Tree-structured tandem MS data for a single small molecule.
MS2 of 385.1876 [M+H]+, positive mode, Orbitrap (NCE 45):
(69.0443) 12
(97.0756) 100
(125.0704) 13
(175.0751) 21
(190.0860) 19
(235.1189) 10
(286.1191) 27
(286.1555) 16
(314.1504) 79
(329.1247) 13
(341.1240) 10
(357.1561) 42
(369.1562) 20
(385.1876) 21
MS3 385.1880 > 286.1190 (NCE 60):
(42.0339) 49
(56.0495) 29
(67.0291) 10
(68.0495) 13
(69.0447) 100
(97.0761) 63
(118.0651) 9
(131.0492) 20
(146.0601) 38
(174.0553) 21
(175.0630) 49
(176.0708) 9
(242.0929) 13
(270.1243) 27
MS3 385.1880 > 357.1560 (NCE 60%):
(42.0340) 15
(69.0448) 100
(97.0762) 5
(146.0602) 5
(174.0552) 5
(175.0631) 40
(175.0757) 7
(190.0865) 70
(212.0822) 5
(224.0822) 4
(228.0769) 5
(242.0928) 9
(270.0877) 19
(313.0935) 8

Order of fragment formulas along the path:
C20H25N4O4+ -(C2H4)-> C18H21N4O4+
Formula	C20H24N4O4
Smiles	CCn1c(=O)c2c(nc(C=Cc3ccc(OC)c(OC)c3)n2C)n(CC)c1=O
Name	Istradefylline
